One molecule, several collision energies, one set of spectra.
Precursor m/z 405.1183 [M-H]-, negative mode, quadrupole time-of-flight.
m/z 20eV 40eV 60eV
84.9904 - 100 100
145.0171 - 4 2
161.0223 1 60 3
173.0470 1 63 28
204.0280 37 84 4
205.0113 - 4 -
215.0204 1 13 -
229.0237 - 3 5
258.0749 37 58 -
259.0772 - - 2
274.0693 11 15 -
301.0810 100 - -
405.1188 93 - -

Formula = C19H17F3N4O3
Name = N-{2-methyl-1-[3-(pyridin-4-yl)-1,2,4-oxadiazol-5-yl]propyl}-4-(trifluoromethoxy)benzamide
Smiles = CC(C)C(NC(=O)c1ccc(OC(F)(F)F)cc1)c1nc(-c2ccncc2)no1
